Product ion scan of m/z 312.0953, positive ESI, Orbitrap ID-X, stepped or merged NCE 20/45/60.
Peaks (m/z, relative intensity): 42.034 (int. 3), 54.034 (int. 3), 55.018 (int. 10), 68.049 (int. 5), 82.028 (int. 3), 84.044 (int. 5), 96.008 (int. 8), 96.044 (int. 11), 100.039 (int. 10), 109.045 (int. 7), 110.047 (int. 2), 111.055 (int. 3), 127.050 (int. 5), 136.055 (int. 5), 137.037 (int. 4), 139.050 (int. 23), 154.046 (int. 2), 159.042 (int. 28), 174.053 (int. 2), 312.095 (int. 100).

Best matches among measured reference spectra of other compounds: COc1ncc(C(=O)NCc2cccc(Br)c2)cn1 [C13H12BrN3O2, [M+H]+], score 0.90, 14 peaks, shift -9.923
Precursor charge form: [M+H]+
Monoisotopic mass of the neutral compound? 311.0882
Empirical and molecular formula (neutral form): C14H12F3N3O2
Elemental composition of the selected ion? C14H13F3N3O2+
Title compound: 2-METHOXY-N-{[2-(TRIFLUOROMETHYL)PHENYL]METHYL}PYRIMIDINE-5-CARBOXAMIDE
Resolved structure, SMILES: COc1ncc(C(=O)NCc2ccccc2C(F)(F)F)cn1
